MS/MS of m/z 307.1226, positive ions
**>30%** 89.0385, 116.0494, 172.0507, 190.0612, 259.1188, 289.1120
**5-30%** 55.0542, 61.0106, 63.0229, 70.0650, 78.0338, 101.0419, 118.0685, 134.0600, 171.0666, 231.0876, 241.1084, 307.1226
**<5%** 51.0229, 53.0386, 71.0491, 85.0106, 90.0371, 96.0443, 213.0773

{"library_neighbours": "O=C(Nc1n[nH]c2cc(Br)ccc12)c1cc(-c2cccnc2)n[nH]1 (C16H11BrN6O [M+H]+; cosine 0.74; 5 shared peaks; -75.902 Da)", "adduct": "[M+H]+", "formula": "C14H18N4O2S", "precursor_ion": "C14H19N4O2S+", "fragments": "289.1120 C14H17N4OS+; 259.1188 C13H15N4O2+; 172.0507 C9H6N3O+", "rdbe": "8", "smiles": "N(C(=O)c1cc(-c2ccccn2)n[nH]1)C(CO)CCSC", "name": "N-)1-hydroxy-4-(methylsulfanyl)butan-2-yl(-3-(pyridin-2-yl)-1H-pyrazole-5-carboxamide", "instrument": "Orbitrap ID-X, MSn scans merged into one pseudo-MS2", "collision_energy": "stepped or merged NCE 20/30/40/60"}
